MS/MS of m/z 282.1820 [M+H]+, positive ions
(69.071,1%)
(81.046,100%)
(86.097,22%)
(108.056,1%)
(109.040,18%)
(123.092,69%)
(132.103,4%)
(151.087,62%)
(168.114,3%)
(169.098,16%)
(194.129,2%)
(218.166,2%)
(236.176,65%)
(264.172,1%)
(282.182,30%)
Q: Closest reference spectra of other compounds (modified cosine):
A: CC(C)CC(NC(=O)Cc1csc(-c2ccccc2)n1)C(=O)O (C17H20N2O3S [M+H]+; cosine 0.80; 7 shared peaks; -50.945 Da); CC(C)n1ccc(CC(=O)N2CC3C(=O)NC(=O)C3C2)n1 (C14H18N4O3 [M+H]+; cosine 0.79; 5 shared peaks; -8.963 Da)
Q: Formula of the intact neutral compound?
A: C14H23N3O3
Q: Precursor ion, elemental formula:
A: C14H24N3O3+
Q: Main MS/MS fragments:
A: 236.176 C13H22N3O+, 151.087 C8H11N2O+, 132.103 C6H14NO2+, 123.092 C7H11N2+, 109.040 C5H5N2O+, 86.097 C5H12N+, 81.046 C4H5N2+
Q: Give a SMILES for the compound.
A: CCC(C)C(NC(=O)Cc1ccn(C(C)C)n1)C(=O)O
Q: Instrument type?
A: Bruker timsTOF Pro 2
Q: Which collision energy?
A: stepped 20/40/60 eV
Q: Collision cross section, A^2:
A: 171.7
